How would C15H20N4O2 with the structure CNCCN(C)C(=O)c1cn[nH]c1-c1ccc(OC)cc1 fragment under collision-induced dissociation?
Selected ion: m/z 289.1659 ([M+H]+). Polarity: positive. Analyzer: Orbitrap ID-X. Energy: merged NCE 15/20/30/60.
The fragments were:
258.1239  999 C14H16N3O2+
201.0660  347 C11H9N2O2+
174.0552  218
146.0600  191
58.0650  141 C3H8N+
289.1662  140 C15H21N4O2+
158.0474  70 C9H6N2O+
186.0425  63 C10H6N2O2+
214.0977  56 C12H12N3O+
188.0819  52 C10H10N3O+
89.1072  51 C4H13N2+
158.0604  34 C10H8NO+
243.1005  32 C13H13N3O2+
163.0498  27
145.0649  25
144.0553  24
